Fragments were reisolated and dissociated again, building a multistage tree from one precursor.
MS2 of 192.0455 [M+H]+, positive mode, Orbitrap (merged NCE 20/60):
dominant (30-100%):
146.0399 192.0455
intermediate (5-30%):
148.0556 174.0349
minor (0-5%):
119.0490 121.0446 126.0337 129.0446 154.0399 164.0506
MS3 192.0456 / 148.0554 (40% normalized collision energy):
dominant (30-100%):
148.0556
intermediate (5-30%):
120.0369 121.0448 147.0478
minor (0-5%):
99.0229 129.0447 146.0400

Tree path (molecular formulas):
C10H7FNO2+, minus CO2 gives C9H7FN+
- Deduce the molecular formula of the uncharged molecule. C10H6FNO2
- Which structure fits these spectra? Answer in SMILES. c1(C(=O)O)ccc(F)c2ccncc12
- Compound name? 5-fluoroisoquinoline-8-carboxylic acid
